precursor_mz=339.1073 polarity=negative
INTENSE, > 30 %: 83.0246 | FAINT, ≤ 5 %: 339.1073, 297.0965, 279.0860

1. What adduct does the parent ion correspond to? [M-H]-
2. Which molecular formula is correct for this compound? C15H15F3N4O2
3. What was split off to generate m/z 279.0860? C2H4O2
4. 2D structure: Cc1nc(C2(NC(=O)c3ccc(C(F)(F)F)nc3)CCCC2)no1
5. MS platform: Orbitrap ID-X
6. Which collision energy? NCE 20%
